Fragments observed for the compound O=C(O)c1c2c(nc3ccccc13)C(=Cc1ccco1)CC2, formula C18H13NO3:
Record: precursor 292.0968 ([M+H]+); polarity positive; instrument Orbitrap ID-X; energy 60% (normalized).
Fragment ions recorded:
292.097;11
264.102;17
263.094;20
262.087;30
248.071;9
246.092;18
218.097;45
217.089;31
211.063;100
204.081;16
167.073;58
81.033;38
